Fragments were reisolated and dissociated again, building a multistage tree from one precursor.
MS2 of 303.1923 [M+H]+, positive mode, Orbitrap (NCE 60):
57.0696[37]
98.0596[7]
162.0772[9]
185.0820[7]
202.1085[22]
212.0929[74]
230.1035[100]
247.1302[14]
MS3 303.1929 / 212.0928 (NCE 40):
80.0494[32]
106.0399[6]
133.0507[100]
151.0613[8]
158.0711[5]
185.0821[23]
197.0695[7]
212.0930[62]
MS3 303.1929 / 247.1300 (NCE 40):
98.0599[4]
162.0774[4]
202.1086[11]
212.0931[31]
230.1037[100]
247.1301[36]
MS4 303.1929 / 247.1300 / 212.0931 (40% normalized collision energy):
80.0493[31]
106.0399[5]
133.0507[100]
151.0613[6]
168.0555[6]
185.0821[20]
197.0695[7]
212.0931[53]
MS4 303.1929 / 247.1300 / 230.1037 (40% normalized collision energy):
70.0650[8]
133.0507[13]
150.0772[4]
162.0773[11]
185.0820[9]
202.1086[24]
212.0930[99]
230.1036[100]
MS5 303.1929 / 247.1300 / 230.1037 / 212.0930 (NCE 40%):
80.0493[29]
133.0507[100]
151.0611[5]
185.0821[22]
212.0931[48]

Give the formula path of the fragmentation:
C15H23N6O+, minus C4H13NO gives C11H10N5+
C15H23N6O+, minus C4H8 gives C11H15N6O+, minus H5NO gives C11H10N5+
C15H23N6O+, minus C4H8 gives C11H15N6O+, minus H3N gives C11H12N5O+, minus H2O gives C11H10N5+
Formula	C15H22N6O
Smiles	n1cc2c(N3CCC(C(=O)NC(C)(C)C)C3)ncnc2n1C
